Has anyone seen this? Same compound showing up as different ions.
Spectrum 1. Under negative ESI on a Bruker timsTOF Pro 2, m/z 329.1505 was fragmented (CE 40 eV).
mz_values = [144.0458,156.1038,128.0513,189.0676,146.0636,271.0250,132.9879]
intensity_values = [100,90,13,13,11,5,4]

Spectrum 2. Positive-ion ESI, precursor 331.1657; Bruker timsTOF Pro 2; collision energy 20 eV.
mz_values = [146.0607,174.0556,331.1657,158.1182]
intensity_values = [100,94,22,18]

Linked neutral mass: 330.1578 from 329.1505 as [M-H]-; 330.1584 from 331.1657 as [M+H]+
{"formula": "C18H22N2O4", "fragments": "from the [M-H]- precursor, 189.0676 C10H9N2O2-; 156.1038 C8H14NO2-; 146.0636 C9H8NO-; 144.0458 C9H6NO-; 128.0513 C9H6N-", "smiles": "O=C(O)CCC1CCN(C(=O)CN2Cc3ccccc3C2=O)CC1"}
